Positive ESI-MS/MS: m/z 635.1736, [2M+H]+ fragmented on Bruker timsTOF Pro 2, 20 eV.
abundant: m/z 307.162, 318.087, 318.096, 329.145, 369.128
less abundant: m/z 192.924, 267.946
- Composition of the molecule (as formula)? C17H16ClNO3
